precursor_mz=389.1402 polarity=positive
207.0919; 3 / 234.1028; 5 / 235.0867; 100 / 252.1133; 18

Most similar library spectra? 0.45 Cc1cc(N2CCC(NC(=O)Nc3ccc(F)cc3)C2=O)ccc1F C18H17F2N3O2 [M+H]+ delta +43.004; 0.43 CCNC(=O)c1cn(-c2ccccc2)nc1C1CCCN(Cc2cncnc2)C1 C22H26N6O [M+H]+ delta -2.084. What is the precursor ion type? [M+H]+. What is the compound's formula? C22H17FN4O2. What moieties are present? lactam, urea, benzene ring, aryl fluoride. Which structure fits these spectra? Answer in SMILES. O=C(Nc1ccccc1F)NC1N=C(c2ccccc2)c2ccccc2NC1=O. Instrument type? Orbitrap ID-X. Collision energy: 20% (normalized).
